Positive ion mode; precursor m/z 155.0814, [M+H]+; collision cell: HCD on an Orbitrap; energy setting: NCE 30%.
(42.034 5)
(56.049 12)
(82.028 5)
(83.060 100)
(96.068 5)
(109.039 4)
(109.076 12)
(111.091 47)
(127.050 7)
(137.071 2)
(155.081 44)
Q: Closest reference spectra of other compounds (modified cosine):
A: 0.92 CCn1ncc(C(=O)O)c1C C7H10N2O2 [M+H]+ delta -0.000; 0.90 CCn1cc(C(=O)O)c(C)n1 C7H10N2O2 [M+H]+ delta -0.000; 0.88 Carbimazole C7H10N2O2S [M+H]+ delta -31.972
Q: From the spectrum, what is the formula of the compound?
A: C7H10N2O2
Q: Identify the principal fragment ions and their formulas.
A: 127.050 C5H7N2O2+, 111.091 C6H11N2+, 109.076 C6H9N2+, 96.068 C5H8N2+, 83.060 C4H7N2+
Q: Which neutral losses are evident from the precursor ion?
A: C2H4 (ethylene) to 127.050; CO2 (carbon dioxide) to 111.091; CH2O2 (formic acid (or H2O + CO)) to 109.076
Q: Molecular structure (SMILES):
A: CCc1nn(C)cc1C(=O)O
